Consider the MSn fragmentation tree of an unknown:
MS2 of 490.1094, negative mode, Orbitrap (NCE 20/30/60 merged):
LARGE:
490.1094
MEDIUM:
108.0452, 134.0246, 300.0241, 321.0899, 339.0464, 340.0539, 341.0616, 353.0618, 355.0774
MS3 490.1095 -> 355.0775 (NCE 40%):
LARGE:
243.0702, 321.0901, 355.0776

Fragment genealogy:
C25H21ClN5O2S- -(C7H5NO2)-> C18H16ClN4S-
{"adduct": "[M-H]-", "formula": "C25H22ClN5O2S", "smiles": "Cc1sc2c(c1C)C(c1ccc(Cl)cc1)=NC(CC(=O)Nc1ccc(O)cc1)c1nnc(C)n1-2", "name": "birabresib"}
